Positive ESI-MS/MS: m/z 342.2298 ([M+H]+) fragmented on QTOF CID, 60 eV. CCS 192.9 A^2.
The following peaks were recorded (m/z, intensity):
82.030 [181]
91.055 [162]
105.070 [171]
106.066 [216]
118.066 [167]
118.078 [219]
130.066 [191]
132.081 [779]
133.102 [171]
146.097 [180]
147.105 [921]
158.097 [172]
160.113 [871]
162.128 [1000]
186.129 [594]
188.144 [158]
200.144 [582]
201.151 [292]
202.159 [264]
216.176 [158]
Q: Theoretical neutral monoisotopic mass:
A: 341.2216
Q: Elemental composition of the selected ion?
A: C19H28N5O+
Q: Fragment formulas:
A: 202.159 C14H20N+; 201.151 C14H19N+; 200.144 C14H18N+; 186.129 C13H16N+; 162.128 C11H16N+; 160.113 C11H14N+; 147.105 C10H13N+; 132.081 C9H10N+
Q: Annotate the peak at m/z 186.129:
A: C13H16N+
Q: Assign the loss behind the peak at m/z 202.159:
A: C5H8N4O
Q: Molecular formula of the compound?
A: C19H27N5O
Q: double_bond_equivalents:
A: 9
Q: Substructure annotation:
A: amide, aniline nitrogen, benzene ring, piperidine
Q: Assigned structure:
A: Cn1cc(C(=O)NC2CCN(c3ccc(C(C)(C)C)cc3)CC2)nn1
